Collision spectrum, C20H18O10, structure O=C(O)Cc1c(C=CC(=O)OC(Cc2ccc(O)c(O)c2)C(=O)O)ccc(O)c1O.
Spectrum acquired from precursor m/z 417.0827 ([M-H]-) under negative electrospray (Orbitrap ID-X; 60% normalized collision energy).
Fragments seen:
weak, below 5%: 131.049 [C9H7O-]
medium, 5-30%: 123.044 [C7H7O2-],149.060 [C9H9O2-],157.029 [C10H5O2-],158.036 [C10H6O2-],174.031 [C10H6O3-],197.045 [C9H9O5-]
strong, above 30% of base peak: 72.992 [C2HO3-],135.044 [C8H7O2-],147.044 [C9H7O2-],175.039 [C10H7O3-],179.034 [C9H7O4-]
